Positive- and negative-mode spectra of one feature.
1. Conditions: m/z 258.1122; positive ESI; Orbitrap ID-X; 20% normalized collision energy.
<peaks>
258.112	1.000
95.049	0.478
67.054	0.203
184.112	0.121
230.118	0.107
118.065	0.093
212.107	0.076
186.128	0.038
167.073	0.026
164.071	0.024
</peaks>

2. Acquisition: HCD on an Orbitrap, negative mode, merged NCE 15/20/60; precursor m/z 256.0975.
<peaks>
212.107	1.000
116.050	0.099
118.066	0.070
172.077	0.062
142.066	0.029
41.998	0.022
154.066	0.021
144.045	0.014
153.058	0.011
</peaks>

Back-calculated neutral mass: 257.1049 from 258.1122 as [M+H]+, 257.1048 from 256.0975 as [M-H]-.
Deduce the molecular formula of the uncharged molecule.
C15H15NO3
What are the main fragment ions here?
from the [M-H]- precursor, 212.107 C14H14NO-; 172.077 C11H10NO-; 118.066 C8H8N-; 116.050 C8H6N-
Deduced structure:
O=C(O)C1CN(C(=O)C2CC23CC3)c2ccccc21
